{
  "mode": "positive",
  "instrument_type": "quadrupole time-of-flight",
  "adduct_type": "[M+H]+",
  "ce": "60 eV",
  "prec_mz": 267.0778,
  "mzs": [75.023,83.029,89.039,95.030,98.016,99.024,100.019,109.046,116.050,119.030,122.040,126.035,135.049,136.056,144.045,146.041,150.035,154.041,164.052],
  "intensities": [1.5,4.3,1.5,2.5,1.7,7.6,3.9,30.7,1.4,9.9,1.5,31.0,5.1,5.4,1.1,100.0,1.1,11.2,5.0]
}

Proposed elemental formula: C12H11FN2O4. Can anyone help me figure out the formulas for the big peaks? 164.052 C9H7FNO+, 146.041 C9H5FN+, 136.056 C8H7FN+, 135.049 C8H6FN+, 119.030 C8H4F+, 109.046 C7H6F+. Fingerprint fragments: 109.046 = fluorobenzyl. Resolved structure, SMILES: O=C(O)CNC(=O)C1CC(=O)Nc2cc(F)ccc21.
